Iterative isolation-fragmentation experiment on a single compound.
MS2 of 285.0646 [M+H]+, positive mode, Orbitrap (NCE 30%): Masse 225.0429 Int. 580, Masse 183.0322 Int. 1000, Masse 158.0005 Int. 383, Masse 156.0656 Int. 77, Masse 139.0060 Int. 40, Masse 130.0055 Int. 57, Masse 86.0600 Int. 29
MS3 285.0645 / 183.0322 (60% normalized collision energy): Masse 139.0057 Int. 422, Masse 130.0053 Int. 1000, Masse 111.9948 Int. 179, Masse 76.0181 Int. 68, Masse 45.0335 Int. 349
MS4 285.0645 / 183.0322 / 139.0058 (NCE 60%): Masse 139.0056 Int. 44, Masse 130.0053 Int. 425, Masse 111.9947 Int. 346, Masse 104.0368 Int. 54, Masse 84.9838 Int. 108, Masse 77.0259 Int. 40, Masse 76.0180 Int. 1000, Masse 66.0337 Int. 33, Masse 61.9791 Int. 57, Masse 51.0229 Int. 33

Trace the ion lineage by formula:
C12H14ClN2O4+, minus C4H6O3 gives C8H8ClN2O+, minus C2H4O gives C6H4ClN2+
Question: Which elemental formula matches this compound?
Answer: C12H13ClN2O4
Question: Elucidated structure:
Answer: O=C(O)CC1COCCN1C(=O)c1ccc(Cl)cn1
